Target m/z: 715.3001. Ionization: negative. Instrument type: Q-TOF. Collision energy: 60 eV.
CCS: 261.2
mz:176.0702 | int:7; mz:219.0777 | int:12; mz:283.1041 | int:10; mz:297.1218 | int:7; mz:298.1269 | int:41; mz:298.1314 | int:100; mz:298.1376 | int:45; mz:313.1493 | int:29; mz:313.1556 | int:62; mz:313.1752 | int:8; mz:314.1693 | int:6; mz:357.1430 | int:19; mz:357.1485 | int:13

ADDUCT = [2M-H]-
NEUTRAL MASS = 358.1529
FORMULA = C19H22N2O5
SMILES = COc1cc2cc(C(=O)N3CCC4(C(=O)O)CCCC34)[nH]c2cc1OC
